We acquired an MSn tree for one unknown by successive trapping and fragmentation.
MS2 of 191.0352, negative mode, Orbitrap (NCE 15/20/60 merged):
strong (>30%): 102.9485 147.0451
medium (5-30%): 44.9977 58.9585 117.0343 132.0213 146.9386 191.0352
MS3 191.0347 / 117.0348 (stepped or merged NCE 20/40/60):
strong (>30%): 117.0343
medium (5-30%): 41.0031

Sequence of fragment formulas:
C10H7O4-, minus C2H2O3 gives C8H5O-
How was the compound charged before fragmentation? [M-H]-. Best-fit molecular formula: C10H8O4. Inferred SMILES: COc1c(C(=O)O)oc2ccccc12. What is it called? 3-methoxy-1-benzofuran-2-carboxylic acid.
